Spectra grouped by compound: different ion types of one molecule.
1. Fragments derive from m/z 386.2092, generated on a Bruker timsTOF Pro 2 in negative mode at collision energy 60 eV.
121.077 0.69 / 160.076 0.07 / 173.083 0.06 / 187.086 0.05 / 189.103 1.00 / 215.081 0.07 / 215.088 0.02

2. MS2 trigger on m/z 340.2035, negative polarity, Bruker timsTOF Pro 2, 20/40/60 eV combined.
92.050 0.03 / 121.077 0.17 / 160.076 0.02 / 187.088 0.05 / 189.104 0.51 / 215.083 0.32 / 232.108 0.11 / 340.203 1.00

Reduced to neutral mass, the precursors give 341.2110 from 386.2092 as [M+HCOO]-, 341.2108 from 340.2035 as [M-H]-.
{"formula": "C20H27N3O2", "fragments": "from the [M-H]- precursor, 232.108 C12H14N3O2-, 215.083 C12H11N2O2-, 189.104 C11H13N2O-, 187.088 C11H11N2O-, 121.077 C7H9N2-", "smiles": "O=C(NCCC1=CCCCC1)NCc1cccc(NC(=O)C2CC2)c1"}
